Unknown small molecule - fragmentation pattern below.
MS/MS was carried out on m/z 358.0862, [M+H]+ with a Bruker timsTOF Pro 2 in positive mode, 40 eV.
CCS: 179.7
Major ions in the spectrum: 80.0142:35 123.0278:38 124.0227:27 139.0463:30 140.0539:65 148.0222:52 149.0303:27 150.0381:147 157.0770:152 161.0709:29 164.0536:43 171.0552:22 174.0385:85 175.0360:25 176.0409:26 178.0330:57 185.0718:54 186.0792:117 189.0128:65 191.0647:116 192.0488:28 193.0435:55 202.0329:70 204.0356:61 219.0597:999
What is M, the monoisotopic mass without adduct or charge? 357.0783. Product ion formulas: 219.0597 C11H11N2OS+, 202.0329 C11H8NOS+, 191.0647 C10H11N2S+. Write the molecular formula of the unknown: C17H15N3O4S. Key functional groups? nitro, benzene ring, thiophene. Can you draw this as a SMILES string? Cc1ccc(-c2ccc(=O)n(CCOc3ccccc3[N+](=O)[O-])n2)s1.
